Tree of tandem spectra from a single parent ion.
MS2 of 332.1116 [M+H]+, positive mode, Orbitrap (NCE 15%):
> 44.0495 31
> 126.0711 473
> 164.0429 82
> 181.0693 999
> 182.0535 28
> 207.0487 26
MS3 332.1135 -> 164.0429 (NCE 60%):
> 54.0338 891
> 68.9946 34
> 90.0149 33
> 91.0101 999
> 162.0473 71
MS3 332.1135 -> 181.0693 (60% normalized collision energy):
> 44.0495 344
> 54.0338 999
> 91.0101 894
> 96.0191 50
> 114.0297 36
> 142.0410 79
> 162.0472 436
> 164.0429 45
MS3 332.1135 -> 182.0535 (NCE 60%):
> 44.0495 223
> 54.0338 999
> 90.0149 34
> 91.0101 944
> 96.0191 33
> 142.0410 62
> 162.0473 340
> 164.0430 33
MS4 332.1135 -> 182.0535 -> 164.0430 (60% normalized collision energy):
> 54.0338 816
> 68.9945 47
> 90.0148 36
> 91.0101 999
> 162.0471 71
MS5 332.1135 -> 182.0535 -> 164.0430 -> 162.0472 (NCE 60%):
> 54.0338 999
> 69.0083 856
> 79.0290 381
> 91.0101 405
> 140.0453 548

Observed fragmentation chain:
C13H14F4N5O+ -(C8H9FN2O)-> C5H5F3N3+
C13H14F4N5O+ -(C8H6FNO)-> C5H8F3N4+
FORMULA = C13H13F4N5O
SMILES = Cc1cccc(NC(=O)NC(C)c2nc(C(F)(F)F)n[nH]2)c1F
